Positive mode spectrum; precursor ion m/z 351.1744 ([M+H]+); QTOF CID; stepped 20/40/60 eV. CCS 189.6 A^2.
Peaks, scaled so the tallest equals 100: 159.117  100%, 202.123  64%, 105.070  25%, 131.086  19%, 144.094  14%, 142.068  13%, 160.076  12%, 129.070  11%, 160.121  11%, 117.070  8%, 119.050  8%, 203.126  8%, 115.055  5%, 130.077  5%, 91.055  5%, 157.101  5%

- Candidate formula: C18H26N2O3S
- Which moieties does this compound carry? urea; benzene ring; pyrrolidine
- In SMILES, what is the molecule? Cc1ccc(C2CC(C)N(C(=O)N(C)C3CCS(=O)(=O)C3)C2)cc1
